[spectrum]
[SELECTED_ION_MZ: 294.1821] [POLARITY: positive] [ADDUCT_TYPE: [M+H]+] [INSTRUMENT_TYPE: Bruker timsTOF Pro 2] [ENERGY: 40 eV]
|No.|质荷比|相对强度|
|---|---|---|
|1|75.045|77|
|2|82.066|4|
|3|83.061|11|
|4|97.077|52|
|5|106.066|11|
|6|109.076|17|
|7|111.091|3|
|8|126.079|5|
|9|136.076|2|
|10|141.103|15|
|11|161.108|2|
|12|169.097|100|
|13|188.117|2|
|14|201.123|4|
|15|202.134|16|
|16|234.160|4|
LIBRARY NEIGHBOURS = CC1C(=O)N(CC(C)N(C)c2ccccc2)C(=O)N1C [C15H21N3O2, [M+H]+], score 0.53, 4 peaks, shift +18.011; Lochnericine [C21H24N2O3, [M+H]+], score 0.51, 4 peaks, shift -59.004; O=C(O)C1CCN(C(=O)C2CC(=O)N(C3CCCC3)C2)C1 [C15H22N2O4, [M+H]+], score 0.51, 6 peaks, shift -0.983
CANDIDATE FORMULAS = C8H23N9OS (+0.7 ppm), C15H23N3O3 (+3.0 ppm), C13H25F2N3S (+3.7 ppm); 14 CHNOPSFCl formulas within 10 ppm
FORMULA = C15H23N3O3
PRECURSOR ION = C15H24N3O3+
FRAGMENTS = 202.134 C12H16N3+, 169.097 C8H13N2O2+, 109.076 C6H9N2+, 97.077 C5H9N2+, 75.045 C3H7O2+
GROUPS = amide, methoxy, tertiary amine, pyridine, piperazine
SMILES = COC(OC)C(=O)N1CCN(CCc2ccncc2)CC1
